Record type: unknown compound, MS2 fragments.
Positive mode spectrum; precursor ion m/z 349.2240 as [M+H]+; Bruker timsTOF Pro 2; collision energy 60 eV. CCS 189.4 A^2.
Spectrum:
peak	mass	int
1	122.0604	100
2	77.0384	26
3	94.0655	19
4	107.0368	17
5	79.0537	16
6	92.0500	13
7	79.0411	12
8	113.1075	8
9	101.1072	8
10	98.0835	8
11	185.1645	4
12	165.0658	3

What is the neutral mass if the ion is [M+H]+? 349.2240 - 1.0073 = 348.2167 Da.
Of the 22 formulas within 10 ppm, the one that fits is C18H28N4O3 (+1.7 ppm, RDBE 7).
Consistent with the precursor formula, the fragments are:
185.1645 C10H21N2O+, loss of C8H8N2O2
122.0604 C7H8NO+, loss of C11H21N3O2
113.1075 C6H13N2+, loss of C12H16N2O3
101.1072 C5H13N2+, loss of C13H16N2O3
98.0835 C5H10N2+, loss of C13H19N2O3
94.0655 C6H8N+, loss of C12H21N3O3
92.0500 C6H6N+, loss of C12H23N3O3
79.0537 C6H7+, loss of C12H22N4O3
77.0384 C6H5+, loss of C12H24N4O3
Structural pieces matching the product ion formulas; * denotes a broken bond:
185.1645 *N1CCN(C2CCOCC2)CC1C
122.0604 *Cc1cccc(OC)n1
101.1072 *N1CCN(*)C(C)C1
98.0835 *N1CCN(*)C(C)C1
Output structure COc1cccc(CNC(=O)N2CCN(C3CCOCC3)CC2C)n1, formula C18H28N4O3.
